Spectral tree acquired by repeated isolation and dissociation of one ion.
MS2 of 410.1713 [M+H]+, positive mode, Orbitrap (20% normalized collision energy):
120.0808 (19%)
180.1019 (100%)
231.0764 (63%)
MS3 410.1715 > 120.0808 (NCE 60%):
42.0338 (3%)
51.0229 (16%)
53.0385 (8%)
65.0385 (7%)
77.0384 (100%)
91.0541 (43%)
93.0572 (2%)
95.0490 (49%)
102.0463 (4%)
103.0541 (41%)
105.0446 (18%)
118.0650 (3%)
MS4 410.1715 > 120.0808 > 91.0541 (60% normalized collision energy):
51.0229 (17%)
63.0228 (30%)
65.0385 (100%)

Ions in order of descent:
C22H24N3O5+ -(C14H14N2O5)-> C8H10N+ -(CH3N)-> C7H7+
Proposed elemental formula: C22H23N3O5
Putative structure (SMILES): C(Cc1ccccc1)(NC(=O)CCC1NC(=O)c2ccccc2NC1=O)C(=O)OC
